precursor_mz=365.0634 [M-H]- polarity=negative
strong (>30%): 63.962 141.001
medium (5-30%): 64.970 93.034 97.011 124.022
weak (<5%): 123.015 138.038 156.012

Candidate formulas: C16H18N2O4S2 (-0.3 ppm), C12H6F4N10 (-1.7 ppm), C17H14N6S2 (-4.0 ppm), C10H16Cl2N8O3 (-4.3 ppm); 81 CHNOPSFCl formulas within 5 ppm. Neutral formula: C16H18N2O4S2. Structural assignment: s1ccc(C(C(=O)O)N2CCN(S(=O)(=O)c3ccccc3)CC2)c1. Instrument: Orbitrap ID-X. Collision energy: NCE 60%.
